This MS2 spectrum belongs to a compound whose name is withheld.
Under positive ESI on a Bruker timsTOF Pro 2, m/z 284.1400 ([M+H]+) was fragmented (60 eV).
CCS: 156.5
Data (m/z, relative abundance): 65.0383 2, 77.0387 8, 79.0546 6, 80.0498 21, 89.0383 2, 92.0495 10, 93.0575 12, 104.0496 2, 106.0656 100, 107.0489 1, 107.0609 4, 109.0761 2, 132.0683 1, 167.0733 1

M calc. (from [M+H]+): 284.1400 - 1.0073 = 283.1327 Da
20 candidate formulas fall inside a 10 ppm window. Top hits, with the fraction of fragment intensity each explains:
C9H17N9S -0.1 ppm, 99%
C16H17N3O2 +2.3 ppm, 100%
C11H18ClN7 +5.3 ppm, 99%
C9H14FN9O +7.7 ppm, 100%
C16H17N3O2 and C9H14FN9O tie on the fragments. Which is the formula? C16H17N3O2 (+2.3 ppm, RDBE 10).
Breaking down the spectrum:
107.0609 C6H7N2+, loss of C10H11NO2
106.0656 C7H8N+, loss of C9H10N2O2
93.0575 C6H7N+, loss of C10H11N2O2
92.0495 C6H6N+, loss of C10H12N2O2
80.0498 C5H6N+, loss of C11H12N2O2
79.0546 C6H7+, loss of C10H11N3O2
77.0387 C6H5+, loss of C10H13N3O2; phenyl
Explained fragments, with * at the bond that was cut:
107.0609 *NCc1ccncc1
106.0656 *Cc1ccc(N*)cc1
93.0575 *Cc1ccncc1
92.0495 *Cc1ccncc1
Confirmed: CC(=O)Nc1ccc(CC(=O)NCc2ccncc2)cc1 (C16H17N3O2).
